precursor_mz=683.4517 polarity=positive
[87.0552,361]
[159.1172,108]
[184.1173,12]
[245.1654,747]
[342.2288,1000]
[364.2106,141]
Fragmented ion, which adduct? [2M+H]+
Formula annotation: C19H27N5O
Substructures: urea; benzene ring
Annotation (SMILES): CCc1nncn1CCNC(=O)NC(C)c1ccc2c(c1)CCCC2
What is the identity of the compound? 3-[2-(3-ethyl-4H-1,2,4-triazol-4-yl)ethyl]-1-[1-(5,6,7,8-tetrahydronaphthalen-2-yl)ethyl]urea
MS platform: Bruker timsTOF Pro 2
Collision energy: 40 eV
CCS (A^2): 261.9
